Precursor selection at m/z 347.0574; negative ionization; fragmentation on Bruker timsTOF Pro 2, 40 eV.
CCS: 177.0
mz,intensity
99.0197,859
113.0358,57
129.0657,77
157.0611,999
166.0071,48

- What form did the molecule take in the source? [M-H]-
- Formula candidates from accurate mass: C9H15ClF2N4O6 (-0.4 ppm), C14H18Cl2N2O4 (+0.9 ppm), C11H19Cl2FN2O5 (-2.4 ppm), C13H15ClF2N4OS (+6.8 ppm); 119 CHNOPSFCl formulas within 10 ppm
- Neutral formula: C14H18Cl2N2O4
- For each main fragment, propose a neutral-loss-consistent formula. 166.0071 C8H5ClNO-, 157.0611 C6H9N2O3-, 129.0657 C5H9N2O2-, 113.0358 C4H5N2O2-
- Identify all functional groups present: amide, alcohol, benzene ring, aryl chloride
- Connectivity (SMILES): CC(O)CNC(=O)C(NC(=O)c1cc(Cl)ccc1Cl)C(C)O
